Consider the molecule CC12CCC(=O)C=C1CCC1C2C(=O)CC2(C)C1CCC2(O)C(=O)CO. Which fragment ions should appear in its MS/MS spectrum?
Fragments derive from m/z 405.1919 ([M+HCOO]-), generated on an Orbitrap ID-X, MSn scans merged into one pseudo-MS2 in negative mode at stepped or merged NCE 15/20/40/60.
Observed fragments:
> 30 %: 137.0603 [C8H9O2-]; 329.1748 [C20H25O4-] | 5–30 %: 44.9977; 57.0343 [C3H5O-]; 109.0656 [C7H9O-]; 122.0371 [C7H6O2-]; 123.0812 [C8H11O-]; 136.0525 [C8H8O2-]; 149.0604 [C9H9O2-]; 301.1800 [C19H25O3-]; 311.1643 [C20H23O3-]; 327.1592 [C20H23O4-]; 359.1859 [C21H27O5-] | ≤ 5 %: 125.0604 [C7H9O2-]; 135.0812 [C9H11O-]; 257.1539 [C17H21O2-]
